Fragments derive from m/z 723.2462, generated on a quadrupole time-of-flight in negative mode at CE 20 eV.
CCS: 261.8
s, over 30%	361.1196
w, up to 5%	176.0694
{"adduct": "[2M-H]-", "formula": "C21H18N2O4", "precursor_ion": "C42H35N4O8-", "fragments": "361.1196 C21H17N2O4-"}
